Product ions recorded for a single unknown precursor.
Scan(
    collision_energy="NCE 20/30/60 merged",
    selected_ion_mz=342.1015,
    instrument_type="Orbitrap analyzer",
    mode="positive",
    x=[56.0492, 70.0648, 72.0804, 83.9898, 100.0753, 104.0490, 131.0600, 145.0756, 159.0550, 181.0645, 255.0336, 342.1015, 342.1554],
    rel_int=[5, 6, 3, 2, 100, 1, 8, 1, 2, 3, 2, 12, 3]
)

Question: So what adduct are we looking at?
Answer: [M+H]+
Question: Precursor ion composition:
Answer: C16H16N5O2S+
Question: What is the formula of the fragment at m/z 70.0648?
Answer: C4H8N+
Question: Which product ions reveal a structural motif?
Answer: 100.0753 = methylene-morpholinium
Question: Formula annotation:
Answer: C16H15N5O2S
Question: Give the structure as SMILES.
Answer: c1ccc2oc(-c3nn4c(CN5CCOCC5)nnc4s3)cc2c1
Question: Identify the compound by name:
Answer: 6-(1-benzofuran-2-yl)-3-(morpholin-4-ylmethyl)[1,2,4]triazolo[3,4-b][1,3,4]thiadiazole
